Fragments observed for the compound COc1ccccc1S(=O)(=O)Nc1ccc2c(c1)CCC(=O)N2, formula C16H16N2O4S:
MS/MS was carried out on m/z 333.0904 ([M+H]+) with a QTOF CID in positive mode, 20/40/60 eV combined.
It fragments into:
106.066(6) C7H8N+
107.073(12) C7H9N+
117.058(10) C8H7N+
133.077(23) C8H9N2+
134.060(8) C8H8NO+
135.068(8) C8H9NO+
143.061(7) C9H7N2+
144.068(9) C9H8N2+
145.075(5) C9H9N2+
161.072(36) C9H9N2O+
162.079(100) C9H10N2O+
333.091(100) C16H17N2O4S+
